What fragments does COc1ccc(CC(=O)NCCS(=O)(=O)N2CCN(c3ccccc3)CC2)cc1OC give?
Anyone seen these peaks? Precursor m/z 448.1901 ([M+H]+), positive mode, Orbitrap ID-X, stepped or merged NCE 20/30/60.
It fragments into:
163.1228:100 286.0744:54 151.0752:53 448.1879:18 120.0805:11 222.1125:8 299.0486:5 270.1269:4 271.0537:2
